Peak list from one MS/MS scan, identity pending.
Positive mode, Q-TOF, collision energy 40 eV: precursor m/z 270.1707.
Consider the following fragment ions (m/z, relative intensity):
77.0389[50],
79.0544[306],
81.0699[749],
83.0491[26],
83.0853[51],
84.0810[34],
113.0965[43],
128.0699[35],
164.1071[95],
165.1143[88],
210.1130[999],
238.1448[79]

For [M+H]+ the neutral molecule weighs 270.1707 - 1.0073 = 269.1634.
At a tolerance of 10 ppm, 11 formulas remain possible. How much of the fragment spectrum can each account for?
C14H23NO4 +2.7 ppm, 95%
C8H24N5O3P +6.5 ppm, 52%
C12H20FN5O -6.6 ppm, 58%
Fragment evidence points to C14H23NO4; deviation +2.7 ppm, 4 rings plus double bonds.
MS2 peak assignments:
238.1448 C13H20NO3+, loss of methanol (CH4O)
210.1130 C11H16NO3+, loss of C3H8O
164.1071 C10H14NO+, loss of C4H10O3
81.0699 C6H9+, loss of C8H15NO4
79.0544 C6H7+, loss of C8H17NO4
Candidate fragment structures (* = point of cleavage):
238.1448 *CCC1(C(=O)N2CCC(C)(C(=O)O)C2)CCC1
210.1130 *C1(C(=O)N2CCC(C)(C(=O)O)C2)CCC1
164.1071 *C1(C)CCN(C(=O)C2(*)CCC2)C1
81.0699 *CCC1(*)CCC1
Spectrum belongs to 1-[1-(2-methoxyethyl)cyclobutanecarbonyl]-3-methylpyrrolidine-3-carboxylic acid (C14H23NO4); structure given as C(COC)C1(C(=O)N2CCC(C)(C(=O)O)C2)CCC1.
